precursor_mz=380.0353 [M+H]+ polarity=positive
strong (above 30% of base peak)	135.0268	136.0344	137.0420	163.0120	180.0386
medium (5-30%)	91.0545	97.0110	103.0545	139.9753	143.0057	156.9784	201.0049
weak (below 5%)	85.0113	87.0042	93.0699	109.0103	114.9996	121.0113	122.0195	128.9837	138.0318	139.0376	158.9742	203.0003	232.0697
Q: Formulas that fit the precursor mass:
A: C13H12F3N3O3S2 (+2.1 ppm), C9H11F5N5O2PS (-2.9 ppm), C9H8F6N5O3P (+3.0 ppm), C15H7F2N3O7 (+7.4 ppm); 171 CHNOPSFCl formulas within 10 ppm
Q: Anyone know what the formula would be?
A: C13H12F3N3O3S2
Q: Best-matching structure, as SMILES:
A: CC1CC(NC(=O)c2cc(C(F)(F)F)n[nH]2)c2ccsc2S1(=O)=O
Q: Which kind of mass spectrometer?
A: Bruker timsTOF Pro 2
Q: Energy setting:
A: 20/40/60 eV combined
Q: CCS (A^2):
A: 178.1
